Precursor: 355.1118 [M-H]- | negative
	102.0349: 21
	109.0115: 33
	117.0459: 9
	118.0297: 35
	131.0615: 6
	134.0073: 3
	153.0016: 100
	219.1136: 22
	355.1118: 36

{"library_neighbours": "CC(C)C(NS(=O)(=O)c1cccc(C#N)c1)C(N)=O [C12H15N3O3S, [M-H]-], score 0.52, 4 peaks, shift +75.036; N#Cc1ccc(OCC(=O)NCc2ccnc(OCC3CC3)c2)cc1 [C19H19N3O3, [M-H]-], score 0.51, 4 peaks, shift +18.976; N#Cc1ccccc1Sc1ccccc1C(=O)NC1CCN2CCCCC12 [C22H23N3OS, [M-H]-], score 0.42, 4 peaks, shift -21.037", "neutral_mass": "356.1195", "candidate_formulas": "C19H20N2O3S (-1.1 ppm), C12H14F6N6 (+1.9 ppm), C17H25O4PS (-5.7 ppm), C15H26ClFO4S (-9.4 ppm); 101 CHNOPSFCl formulas within 10 ppm", "formula": "C19H20N2O3S", "fragments": "118.0297 C7H4NO-; 109.0115 C6H5S-; 102.0349 C7H4N-", "smiles": "COCC(C)(O)CNC(=O)c1ccccc1Sc1ccccc1C#N", "instrument": "Bruker timsTOF Pro 2", "collision_energy": "20/40/60 eV combined", "ccs": "190.4"}
